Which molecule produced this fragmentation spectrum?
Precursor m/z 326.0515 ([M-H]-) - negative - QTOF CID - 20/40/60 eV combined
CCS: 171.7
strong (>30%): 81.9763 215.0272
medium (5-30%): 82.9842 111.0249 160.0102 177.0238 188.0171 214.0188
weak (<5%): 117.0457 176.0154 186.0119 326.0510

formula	C15H10FN5OS
name	4-{6-[(4-fluorophenoxy)methyl]-[1,2,4]triazolo[3,4-b][1,3,4]thiadiazol-3-yl}pyridine
smiles	Fc1ccc(OCc2nn3c(-c4ccncc4)nnc3s2)cc1
